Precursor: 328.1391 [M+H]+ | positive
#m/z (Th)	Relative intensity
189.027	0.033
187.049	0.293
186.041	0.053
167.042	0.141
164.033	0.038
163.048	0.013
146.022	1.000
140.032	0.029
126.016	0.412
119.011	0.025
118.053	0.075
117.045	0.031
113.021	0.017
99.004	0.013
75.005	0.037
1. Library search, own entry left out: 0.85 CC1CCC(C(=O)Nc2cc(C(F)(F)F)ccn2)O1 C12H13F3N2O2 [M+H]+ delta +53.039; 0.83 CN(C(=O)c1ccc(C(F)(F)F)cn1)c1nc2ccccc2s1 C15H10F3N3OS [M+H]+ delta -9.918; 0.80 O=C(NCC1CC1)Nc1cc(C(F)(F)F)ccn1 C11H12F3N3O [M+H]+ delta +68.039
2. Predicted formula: C14H16F3N5O
3. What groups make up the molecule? amide; pyridine; trifluoromethyl
4. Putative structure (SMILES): CC(C)(C)CNC(=O)c1cn(-c2ccc(C(F)(F)F)cn2)nn1
5. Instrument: Bruker timsTOF Pro 2
6. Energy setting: 60 eV
7. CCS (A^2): 263.2
